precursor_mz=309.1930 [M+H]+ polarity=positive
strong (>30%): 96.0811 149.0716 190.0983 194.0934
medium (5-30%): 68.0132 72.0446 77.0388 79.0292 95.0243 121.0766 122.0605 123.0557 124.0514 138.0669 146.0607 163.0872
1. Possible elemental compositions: C15H24N4O3 (+2.9 ppm), C13H21FN8 (-5.2 ppm), C15H27ClF2N2 (+8.6 ppm); 14 CHNOPSFCl formulas within 10 ppm
2. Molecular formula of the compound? C15H24N4O3
3. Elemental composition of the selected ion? C15H25N4O3+
4. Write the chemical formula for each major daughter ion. 194.0934 C9H12N3O2+; 149.0716 C8H9N2O+; 96.0811 C6H10N+
5. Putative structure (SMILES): CCOc1cc(N2CCCC(O)(CC(=O)N(C)C)C2)ncn1
6. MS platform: Bruker timsTOF Pro 2
7. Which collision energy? 60 eV
8. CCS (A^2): 169.7
